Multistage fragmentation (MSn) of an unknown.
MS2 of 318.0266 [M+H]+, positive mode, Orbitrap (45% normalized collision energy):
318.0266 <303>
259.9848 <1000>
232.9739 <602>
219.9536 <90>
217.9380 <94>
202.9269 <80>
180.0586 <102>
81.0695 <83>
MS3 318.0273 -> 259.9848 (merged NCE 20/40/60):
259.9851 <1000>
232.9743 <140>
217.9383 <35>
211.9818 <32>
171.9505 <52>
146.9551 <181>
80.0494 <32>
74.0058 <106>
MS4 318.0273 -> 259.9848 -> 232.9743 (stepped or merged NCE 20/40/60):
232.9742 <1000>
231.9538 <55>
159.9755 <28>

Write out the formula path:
C11H17BrN3OS+ -(C3H6O)-> C8H11BrN3S+ -(CHN)-> C7H10BrN2S+
1. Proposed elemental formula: C11H16BrN3OS
2. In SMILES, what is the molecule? CSc1ncc(Br)c(N2CC(C)OC(C)C2)n1
3. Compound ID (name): 4-[5-bromo-2-(methylsulfanyl)pyrimidin-4-yl]-2,6-dimethylmorpholine
